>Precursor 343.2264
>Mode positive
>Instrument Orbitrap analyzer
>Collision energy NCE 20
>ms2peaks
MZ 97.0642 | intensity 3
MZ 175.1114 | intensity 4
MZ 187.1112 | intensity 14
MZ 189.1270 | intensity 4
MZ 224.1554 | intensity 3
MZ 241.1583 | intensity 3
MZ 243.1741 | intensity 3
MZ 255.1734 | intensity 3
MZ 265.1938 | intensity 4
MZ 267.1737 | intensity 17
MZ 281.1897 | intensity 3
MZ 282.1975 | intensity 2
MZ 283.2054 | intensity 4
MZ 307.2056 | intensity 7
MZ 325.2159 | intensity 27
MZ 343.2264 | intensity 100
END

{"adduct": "[M+H]+", "formula": "C22H30O3", "smiles": "C1CC2C3C=C(C)C4=CC(=O)CCC4(C)C3CCC2(C)C1(O)C(C)=O", "name": "megestrol"}
